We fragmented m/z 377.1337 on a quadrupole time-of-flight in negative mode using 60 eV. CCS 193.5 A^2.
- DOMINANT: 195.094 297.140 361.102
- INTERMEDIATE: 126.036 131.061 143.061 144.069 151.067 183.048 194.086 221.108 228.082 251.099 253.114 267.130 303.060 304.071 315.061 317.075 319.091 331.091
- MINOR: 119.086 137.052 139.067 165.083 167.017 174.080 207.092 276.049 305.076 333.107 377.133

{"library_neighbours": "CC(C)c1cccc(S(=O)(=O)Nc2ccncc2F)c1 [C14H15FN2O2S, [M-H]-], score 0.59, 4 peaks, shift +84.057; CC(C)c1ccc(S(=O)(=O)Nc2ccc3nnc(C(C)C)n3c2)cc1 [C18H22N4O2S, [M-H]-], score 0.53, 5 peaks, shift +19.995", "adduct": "[M-H]-", "formula": "C19H23FN2O3S", "groups": "aniline nitrogen; sulfonamide; benzene ring; morpholine; aryl fluoride", "smiles": "O1CCN(c2cc(F)cc(NS(=O)(=O)c3ccc(C(C)C)cc3)c2)CC1"}
